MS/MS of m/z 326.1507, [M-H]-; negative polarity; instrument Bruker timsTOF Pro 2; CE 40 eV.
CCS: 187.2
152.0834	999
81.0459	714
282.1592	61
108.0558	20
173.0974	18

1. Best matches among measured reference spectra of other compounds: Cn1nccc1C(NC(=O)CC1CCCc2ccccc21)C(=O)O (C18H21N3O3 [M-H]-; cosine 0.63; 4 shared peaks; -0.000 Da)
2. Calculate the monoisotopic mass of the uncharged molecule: 327.1583
3. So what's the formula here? C18H21N3O3
4. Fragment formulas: 282.1592 C17H20N3O-, 152.0834 C7H10N3O-, 81.0459 C4H5N2-
5. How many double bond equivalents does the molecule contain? 10
6. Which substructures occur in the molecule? carboxylic acid, amide, benzene ring, pyrazole
7. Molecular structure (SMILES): Cn1nccc1C(NC(=O)CC1CCc2ccccc2C1)C(=O)O
